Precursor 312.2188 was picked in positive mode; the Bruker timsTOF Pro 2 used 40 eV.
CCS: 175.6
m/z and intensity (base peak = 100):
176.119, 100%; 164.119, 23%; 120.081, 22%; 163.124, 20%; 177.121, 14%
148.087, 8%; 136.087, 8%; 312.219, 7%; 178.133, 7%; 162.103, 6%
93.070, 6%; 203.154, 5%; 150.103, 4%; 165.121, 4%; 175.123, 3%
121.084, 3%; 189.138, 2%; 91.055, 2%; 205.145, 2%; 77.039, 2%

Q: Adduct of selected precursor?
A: [M+H]+
Q: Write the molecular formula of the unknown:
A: C18H25N5
Q: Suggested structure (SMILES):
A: CCc1ccc(CN2CCCC(c3nnc4n3CCC4)C2)nc1
